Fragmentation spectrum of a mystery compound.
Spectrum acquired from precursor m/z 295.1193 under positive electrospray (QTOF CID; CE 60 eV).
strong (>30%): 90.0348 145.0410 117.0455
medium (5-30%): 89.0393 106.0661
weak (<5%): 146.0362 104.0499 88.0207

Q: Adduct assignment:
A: [M+H]+
Q: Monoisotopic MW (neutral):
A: 294.1117
Q: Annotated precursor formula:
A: C16H15N4O2+
Q: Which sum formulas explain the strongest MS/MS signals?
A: 145.0410 C8H5N2O+; 117.0455 C7H5N2+; 90.0348 C6H4N+
Q: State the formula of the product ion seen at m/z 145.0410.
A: C8H5N2O+
Q: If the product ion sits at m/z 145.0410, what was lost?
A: C8H10N2O
Q: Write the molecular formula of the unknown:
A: C16H14N4O2
Q: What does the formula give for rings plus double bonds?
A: 12
Q: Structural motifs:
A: amide, benzene ring, pyrazole
Q: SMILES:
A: NC(=O)Cc1ccc(NC(=O)c2n[nH]c3ccccc23)cc1
